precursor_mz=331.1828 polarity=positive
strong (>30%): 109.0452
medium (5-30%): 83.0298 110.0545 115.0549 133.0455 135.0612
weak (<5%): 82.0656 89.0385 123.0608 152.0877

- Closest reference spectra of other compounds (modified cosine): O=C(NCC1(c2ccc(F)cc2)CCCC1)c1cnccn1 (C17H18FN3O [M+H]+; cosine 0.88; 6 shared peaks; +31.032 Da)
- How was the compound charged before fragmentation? [M+H]+
- Neutral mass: 330.1744
- Anyone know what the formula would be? C19H23FN2O2
- Which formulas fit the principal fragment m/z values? 135.0612 C9H8F+, 133.0455 C9H6F+, 110.0545 C7H7F+, 109.0452 C7H6F+
- The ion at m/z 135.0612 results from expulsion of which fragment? C10H16N2O2
- Which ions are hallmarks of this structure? 109.0452 = fluorobenzyl
- What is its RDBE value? 9
- Structure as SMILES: Cc1noc(C)c1CCC(=O)NCC1(c2ccc(F)cc2)CCC1
- Which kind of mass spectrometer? Bruker timsTOF Pro 2
- Energy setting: 60 eV
- Collision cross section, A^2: 168.6
